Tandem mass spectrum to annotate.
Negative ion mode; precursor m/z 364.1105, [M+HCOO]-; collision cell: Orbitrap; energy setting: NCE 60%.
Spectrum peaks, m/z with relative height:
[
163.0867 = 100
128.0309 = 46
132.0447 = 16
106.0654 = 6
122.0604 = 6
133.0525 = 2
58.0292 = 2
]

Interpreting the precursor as [M+HCOO]- gives M = 364.1105 - 44.9982, i.e. 319.1123 Da.
formula_candidates=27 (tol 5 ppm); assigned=C16H15F2N3O2; error=-2.9 ppm; rdbe=10
Fragment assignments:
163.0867 C9H11N2O-, loss of C8H5F2NO3
132.0447 C8H6NO-, loss of C9H10F2N2O3
128.0309 C6H4F2N-, loss of C11H12N2O4
122.0604 C7H8NO-, loss of C10H8F2N2O3
106.0654 C7H8N-, loss of C10H8F2N2O4
Explained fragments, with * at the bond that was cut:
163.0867 *Nc1ccc(CC(=O)NC)cc1
128.0309 *Nc1c(F)cccc1F
122.0604 *C(=O)Nc1ccc(*)cc1
106.0654 *Cc1ccc(N*)cc1
What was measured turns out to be CNC(=O)Cc1ccc(NC(=O)Nc2c(F)cccc2F)cc1, i.e. C16H15F2N3O2.
